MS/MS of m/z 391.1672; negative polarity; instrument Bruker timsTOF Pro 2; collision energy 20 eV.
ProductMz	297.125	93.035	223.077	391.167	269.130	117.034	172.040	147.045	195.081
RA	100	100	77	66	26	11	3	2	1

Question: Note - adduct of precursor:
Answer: [M-H]-
Question: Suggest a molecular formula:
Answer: C23H24N2O4
Question: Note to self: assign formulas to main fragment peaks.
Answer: 297.125 C17H17N2O3-, 223.077 C15H11O2-, 93.035 C6H5O-
Question: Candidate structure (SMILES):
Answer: CCC(=O)N1CCC(NC(=O)c2oc3ccccc3c2COc2ccccc2)C1
Question: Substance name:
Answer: 3-(phenoxymethyl)-N-(1-propanoylpyrrolidin-3-yl)-1-benzofuran-2-carboxamide
